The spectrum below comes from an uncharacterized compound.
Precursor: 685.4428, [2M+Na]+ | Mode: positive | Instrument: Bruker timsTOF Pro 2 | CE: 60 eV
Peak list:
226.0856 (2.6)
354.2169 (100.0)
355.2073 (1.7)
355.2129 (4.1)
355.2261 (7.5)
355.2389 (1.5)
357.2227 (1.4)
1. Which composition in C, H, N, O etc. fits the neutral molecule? C19H29N3O2
2. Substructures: amide; secondary amine; benzene ring; piperidine
3. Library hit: N-(2-{4-[(methylamino)methyl]piperidin-1-yl}-2-oxoethyl)-3-(4-methylphenyl)propanamide
4. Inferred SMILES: CNCC1CCN(C(=O)CNC(=O)CCc2ccc(C)cc2)CC1
